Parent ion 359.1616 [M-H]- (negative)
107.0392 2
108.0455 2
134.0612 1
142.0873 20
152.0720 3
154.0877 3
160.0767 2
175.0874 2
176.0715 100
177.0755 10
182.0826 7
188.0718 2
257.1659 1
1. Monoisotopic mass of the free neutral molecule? 360.1685
2. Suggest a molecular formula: C19H24N2O5
3. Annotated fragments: 182.0826 C9H12NO3-, 176.0715 C10H10NO2-, 152.0720 C8H10NO2-, 142.0873 C7H12NO2-
4. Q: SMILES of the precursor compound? O=C(COc1ccc(N2CCCC2=O)cc1)NC1(C(=O)O)CCCCC1
5. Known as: 1-{2-[4-(2-oxopyrrolidin-1-yl)phenoxy]acetamido}cyclohexane-1-carboxylic acid
6. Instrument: Bruker timsTOF Pro 2
7. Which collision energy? 40 eV
8. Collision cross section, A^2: 193.1
